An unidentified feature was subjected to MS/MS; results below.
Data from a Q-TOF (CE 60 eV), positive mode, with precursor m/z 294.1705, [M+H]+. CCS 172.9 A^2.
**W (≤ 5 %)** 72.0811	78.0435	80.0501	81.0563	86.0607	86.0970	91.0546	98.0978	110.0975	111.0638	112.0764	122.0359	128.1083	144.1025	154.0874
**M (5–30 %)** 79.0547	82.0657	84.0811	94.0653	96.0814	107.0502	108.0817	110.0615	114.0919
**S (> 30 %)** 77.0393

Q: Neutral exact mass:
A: 293.1627
Q: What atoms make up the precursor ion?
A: C16H24NO4+
Q: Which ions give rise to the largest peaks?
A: 114.0919 C6H12NO+, 96.0814 C6H10N+, 84.0811 C5H10N+, 79.0547 C6H7+, 77.0393 C6H5+
Q: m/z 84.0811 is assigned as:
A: C5H10N+
Q: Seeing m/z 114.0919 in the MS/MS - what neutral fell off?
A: C10H12O3
Q: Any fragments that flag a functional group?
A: 77.0393 = phenyl
Q: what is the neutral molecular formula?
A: C16H23NO4
Q: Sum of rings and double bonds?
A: 6
Q: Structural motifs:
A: amide; methoxy; benzene ring; morpholine
Q: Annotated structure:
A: C1(COC)CN(C(=O)COc2ccccc2)CC(C)(C)O1
